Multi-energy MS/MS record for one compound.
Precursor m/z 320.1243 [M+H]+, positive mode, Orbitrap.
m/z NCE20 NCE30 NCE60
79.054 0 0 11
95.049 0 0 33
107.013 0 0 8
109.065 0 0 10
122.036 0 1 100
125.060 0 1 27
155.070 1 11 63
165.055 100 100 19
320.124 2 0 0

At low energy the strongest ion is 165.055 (C9H9O3+), but at high energy 122.036 (C7H6O2+) outgrows it.
Question: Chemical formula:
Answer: C15H17N3O5
Question: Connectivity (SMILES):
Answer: COc1cc(OC)cc(C(=O)N2CCC3(C2)NC(=O)NC3=O)c1
